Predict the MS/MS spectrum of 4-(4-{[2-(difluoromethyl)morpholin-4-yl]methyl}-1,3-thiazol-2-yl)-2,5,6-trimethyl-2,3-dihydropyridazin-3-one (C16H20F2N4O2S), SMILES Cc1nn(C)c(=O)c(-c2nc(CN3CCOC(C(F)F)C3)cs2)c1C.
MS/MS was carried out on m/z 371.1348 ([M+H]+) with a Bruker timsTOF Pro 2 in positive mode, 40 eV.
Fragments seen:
164.0824 510
203.0282 51
206.0754 117
219.0468 28
234.0701 999
